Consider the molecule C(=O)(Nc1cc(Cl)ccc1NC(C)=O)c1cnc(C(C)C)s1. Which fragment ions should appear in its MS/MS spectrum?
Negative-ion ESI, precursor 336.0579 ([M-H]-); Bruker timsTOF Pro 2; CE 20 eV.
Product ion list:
strong (>30%): 167.0013 336.0578
medium (5-30%): 209.0128 294.0477
weak (<5%): 276.0370
